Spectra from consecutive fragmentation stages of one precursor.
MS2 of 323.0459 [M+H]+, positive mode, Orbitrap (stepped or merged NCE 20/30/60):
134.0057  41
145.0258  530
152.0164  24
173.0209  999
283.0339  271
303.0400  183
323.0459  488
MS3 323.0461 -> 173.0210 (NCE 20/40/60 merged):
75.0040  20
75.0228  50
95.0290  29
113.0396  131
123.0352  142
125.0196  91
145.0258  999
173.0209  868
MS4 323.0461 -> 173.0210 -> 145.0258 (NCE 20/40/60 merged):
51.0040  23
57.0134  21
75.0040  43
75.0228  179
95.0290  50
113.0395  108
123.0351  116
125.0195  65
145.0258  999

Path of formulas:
C15H10F3N2OS+ -(C7H6N2S)-> C8H4F3O+ -(CO)-> C7H4F3+
{"formula": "C15H9F3N2OS", "smiles": "O=C(Nc1nc2ccccc2s1)c1ccccc1C(F)(F)F", "name": "N-(1,3-benzothiazol-2-yl)-2-(trifluoromethyl)benzamide"}
